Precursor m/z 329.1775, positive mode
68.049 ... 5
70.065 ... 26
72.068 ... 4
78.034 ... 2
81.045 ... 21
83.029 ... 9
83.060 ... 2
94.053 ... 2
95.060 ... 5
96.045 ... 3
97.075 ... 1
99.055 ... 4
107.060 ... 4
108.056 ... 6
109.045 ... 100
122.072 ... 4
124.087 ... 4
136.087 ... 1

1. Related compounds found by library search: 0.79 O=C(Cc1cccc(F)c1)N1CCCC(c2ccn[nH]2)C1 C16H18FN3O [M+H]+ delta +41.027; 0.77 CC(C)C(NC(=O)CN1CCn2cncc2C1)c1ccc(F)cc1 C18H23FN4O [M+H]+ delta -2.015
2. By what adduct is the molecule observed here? [M+H]+
3. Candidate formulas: C18H21FN4O (+0.9 ppm), C15H22F2N4O2 (-2.6 ppm), C13H21F5N4 (+4.8 ppm), C14H30Cl2N2O2 (+5.5 ppm); 40 CHNOPSFCl formulas within 10 ppm
4. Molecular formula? C18H21FN4O
5. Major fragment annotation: 109.045 C7H6F+, 108.056 C5H6N3+, 81.045 C4H5N2+, 70.065 C4H8N+, 68.049 C4H6N+
6. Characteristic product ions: 109.045 = fluorobenzyl, 70.065 = pyrrolinium (proline/pyrrolidine immonium)
7. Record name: 2-(3-fluorophenyl)-1-(3-{methyl[(pyrimidin-2-yl)methyl]amino}pyrrolidin-1-yl)ethan-1-one
8. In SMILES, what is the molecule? CN(Cc1ncccn1)C1CCN(C(=O)Cc2cccc(F)c2)C1
9. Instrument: Bruker timsTOF Pro 2
10. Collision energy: 60 eV
11. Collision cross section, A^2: 169.9
